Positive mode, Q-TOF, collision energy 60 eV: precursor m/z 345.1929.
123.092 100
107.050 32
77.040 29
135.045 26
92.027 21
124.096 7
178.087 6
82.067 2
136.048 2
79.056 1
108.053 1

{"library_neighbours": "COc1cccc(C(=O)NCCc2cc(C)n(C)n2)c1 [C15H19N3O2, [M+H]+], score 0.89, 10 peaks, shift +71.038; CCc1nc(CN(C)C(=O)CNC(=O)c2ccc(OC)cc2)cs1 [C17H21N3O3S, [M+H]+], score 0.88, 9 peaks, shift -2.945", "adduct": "[M+H]+", "candidate_formulas": "C18H24N4O3 (+2.3 ppm), C16H21FN8 (-4.9 ppm), C18H24F4N2 (-5.6 ppm), C11H21FN10O2 (+6.8 ppm); 41 CHNOPSFCl formulas within 10 ppm", "formula": "C18H24N4O3", "smiles": "C(CNC(=O)c1cccc(OC)c1)NC(=O)Cc1c(C)nn(C)c1C"}
